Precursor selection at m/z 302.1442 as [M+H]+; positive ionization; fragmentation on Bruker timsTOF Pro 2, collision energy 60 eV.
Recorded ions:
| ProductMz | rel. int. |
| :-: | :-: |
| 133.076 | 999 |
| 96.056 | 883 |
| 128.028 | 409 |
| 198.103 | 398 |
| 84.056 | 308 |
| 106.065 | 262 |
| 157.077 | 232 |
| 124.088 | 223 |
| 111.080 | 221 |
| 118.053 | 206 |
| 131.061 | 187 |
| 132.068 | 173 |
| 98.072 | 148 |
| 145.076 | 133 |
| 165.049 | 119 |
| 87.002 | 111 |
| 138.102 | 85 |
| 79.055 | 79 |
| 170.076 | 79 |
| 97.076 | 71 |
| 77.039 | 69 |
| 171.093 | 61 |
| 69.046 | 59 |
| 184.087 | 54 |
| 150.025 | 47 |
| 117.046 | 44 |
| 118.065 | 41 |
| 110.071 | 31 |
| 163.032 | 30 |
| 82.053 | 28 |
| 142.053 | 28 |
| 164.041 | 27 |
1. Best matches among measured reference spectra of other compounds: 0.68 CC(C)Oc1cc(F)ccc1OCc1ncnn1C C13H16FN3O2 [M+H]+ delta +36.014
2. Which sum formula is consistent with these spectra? C15H19N5S
3. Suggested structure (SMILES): C(C)Cn1c(C)nnc1CSc1nc2cc(C)ccc2[nH]1
